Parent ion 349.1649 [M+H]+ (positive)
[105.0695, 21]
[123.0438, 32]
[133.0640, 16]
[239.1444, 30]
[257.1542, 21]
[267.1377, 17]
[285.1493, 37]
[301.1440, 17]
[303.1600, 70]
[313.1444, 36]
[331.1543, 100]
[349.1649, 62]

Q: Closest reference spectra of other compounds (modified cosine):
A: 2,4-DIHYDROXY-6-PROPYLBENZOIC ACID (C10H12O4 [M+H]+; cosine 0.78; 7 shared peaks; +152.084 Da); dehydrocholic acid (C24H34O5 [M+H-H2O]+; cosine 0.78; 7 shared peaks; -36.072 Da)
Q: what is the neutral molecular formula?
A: C19H24O6
Q: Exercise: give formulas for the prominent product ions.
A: 331.1543 C19H23O5+, 303.1600 C18H23O4+, 285.1493 C18H21O3+
Q: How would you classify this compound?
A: Lipids and lipid-like molecules > Steroids and steroid derivatives > Steroid lactones
Q: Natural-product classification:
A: Terpenoids > Triterpenoids > Quassinoids
Q: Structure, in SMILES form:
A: CC1=CC(=O)C(O)C2(C)C1CC(=O)C1(C)C3C(=O)OC(C3C)C(O)C12
Q: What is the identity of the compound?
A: Eurycomalactone
Q: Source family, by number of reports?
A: Simaroubaceae
Q: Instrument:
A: Orbitrap ID-X, MSn scans merged into one pseudo-MS2
Q: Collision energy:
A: merged NCE 20/30/40/60
